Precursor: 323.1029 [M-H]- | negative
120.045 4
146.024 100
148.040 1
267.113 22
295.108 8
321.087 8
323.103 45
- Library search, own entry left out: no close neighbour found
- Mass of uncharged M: 324.1110
- Formulas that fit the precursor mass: C18H16N2O4 (-2.6 ppm), C9H18FN6O4P (-2.9 ppm), C11H16N8O2S (-4.7 ppm), C11H21N2O7P (+4.7 ppm); 32 CHNOPSFCl formulas within 5 ppm
- What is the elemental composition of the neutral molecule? C18H16N2O4
- Assigned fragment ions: 295.108 C17H15N2O3-; 267.113 C16H15N2O2-; 146.024 C8H4NO2-
- Translate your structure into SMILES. C1(=O)c2ccccc2C(O)N1CCN1C(=O)c2ccccc2C1O
- Which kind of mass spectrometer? Orbitrap ID-X
- Collision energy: NCE 20%
